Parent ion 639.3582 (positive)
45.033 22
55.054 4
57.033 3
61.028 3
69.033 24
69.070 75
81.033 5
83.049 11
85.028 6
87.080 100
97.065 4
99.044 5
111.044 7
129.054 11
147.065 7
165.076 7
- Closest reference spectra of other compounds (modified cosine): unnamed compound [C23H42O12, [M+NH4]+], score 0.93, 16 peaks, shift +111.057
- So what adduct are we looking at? [M+H]+
- Possible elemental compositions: C30H54O14 (-0.7 ppm), C31H49F2N6O4P (-1.8 ppm), C36H54F3O2PS (-3.9 ppm); 234 CHNOPSFCl formulas within 5 ppm
- Anyone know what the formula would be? C30H54O14
- Assign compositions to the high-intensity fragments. 147.065 C6H11O4+, 129.054 C6H9O3+, 111.044 C6H7O2+, 87.080 C5H11O+, 83.049 C5H7O+, 69.070 C5H9+, 69.033 C4H5O+, 45.033 C2H5O+
- Class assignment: Depsipeptides
- Which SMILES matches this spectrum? C(C)(CC)C(OC(=O)C(OC(=O)C(O)C(C)CC)C(C)CC)C(=O)OC(C(=O)OCC(O)C(O)C(O)C(O)CO)C(C)CC
- MS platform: Orbitrap ID-X
- Energy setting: NCE 60%
